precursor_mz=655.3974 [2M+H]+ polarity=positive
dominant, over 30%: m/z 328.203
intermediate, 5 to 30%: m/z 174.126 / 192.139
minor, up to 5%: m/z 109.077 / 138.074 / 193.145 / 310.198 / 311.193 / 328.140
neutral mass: 327.1947
formula: C19H25N3O2
fragments: 328.203 C19H26N3O2+; 192.139 C12H18NO+; 174.126 C12H16N+; 109.077 C6H9N2+
groups: amide; alcohol; benzene ring; piperidine; pyrazole
smiles: n1[nH]c(C)c(CC(=O)N2CCCC(CO)(c3ccccc3)C2)c1C
instrument: Bruker timsTOF Pro 2
collision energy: 40 eV
ccs: 260.0
